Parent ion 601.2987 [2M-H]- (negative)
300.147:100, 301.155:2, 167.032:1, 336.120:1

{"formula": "C15H19N5O2", "instrument": "Bruker timsTOF Pro 2", "collision_energy": "20 eV", "ccs": "237.1"}
